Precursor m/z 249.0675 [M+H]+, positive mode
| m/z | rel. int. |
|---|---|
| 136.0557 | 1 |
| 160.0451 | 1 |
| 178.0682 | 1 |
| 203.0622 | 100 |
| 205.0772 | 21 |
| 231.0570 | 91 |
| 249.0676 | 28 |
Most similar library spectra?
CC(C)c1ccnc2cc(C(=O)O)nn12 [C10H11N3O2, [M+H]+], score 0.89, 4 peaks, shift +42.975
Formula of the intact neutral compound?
C12H9FN2O3
SMILES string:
Cc1cc(=O)c(C(=O)O)nn1-c1ccccc1F
Which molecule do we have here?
1-(2-fluorophenyl)-6-methyl-4-oxo-1,4-dihydropyridazine-3-carboxylic acid
Which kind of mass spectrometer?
Bruker timsTOF Pro 2
Collision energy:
20 eV
Collision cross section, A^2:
147.5
